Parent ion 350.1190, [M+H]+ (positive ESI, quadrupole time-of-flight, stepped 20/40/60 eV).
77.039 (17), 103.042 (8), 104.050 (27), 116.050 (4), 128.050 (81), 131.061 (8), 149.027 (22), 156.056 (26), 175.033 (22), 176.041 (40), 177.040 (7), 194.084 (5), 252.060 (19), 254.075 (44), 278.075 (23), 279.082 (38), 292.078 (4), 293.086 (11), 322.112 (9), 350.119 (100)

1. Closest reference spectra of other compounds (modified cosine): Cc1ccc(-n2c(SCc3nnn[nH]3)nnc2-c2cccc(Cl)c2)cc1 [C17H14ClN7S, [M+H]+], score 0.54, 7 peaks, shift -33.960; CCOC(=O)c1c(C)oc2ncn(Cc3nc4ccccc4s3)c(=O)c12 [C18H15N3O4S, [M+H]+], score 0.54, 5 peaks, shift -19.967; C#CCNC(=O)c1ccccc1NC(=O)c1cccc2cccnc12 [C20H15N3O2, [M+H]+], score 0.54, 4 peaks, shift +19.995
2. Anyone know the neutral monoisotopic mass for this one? 349.1110
3. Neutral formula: C17H15N7S
4. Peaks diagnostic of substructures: 77.039 = phenyl
5. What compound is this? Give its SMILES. n1c(CSc2nnc(-c3ccccc3)n2-c2ccccc2)nnn1C
